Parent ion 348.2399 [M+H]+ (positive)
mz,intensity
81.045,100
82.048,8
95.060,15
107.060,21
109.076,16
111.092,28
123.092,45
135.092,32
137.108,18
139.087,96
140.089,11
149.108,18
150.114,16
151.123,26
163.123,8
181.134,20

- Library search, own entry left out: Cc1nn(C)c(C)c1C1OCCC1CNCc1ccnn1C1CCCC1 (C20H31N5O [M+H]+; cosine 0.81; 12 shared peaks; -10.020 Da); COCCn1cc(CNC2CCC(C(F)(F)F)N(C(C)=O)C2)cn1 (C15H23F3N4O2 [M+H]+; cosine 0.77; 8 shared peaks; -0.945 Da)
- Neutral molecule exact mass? 347.2321
- Empirical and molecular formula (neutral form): C18H29N5O2
- Assign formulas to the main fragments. 139.087 C7H11N2O+; 135.092 C8H11N2+; 123.092 C7H11N2+; 111.092 C6H11N2+; 81.045 C4H5N2+
- Present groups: methoxy; secondary amine; pyrazole
- Canonical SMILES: n1cc(CNCC2CCOC2c2c(C)nn(C)c2C)cn1CCOC
- Instrument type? Bruker timsTOF Pro 2
- CE: 60 eV
- CCS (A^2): 172.8
